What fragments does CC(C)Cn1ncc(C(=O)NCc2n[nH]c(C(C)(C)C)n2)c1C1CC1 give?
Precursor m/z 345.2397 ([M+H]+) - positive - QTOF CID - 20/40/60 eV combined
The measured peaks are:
(345.2405,192) (C18H29N6O+);(191.1193,999) (C11H15N2O+);(163.1239,156) (C10H15N2+);(135.0561,176) (C7H7N2O+);(107.0611,294) (C6H7N2+);(80.0501,120)
Ion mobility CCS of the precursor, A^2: 192.8
